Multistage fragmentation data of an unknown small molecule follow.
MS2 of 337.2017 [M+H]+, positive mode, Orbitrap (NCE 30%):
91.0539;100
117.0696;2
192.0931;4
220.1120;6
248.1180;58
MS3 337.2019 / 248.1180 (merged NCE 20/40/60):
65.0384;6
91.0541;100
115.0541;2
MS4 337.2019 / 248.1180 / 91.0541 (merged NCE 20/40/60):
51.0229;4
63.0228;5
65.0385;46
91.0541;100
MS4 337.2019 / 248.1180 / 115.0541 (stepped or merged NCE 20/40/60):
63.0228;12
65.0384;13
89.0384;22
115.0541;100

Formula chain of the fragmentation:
C20H25N4O+, minus C4H11NO gives C16H14N3+, minus C9H7N3 gives C7H7+
Question: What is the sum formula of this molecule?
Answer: C20H24N4O
Question: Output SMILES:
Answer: c1ccccc1-c1nn(Cc2ccccc2)nc1CNC(C)(C)CO
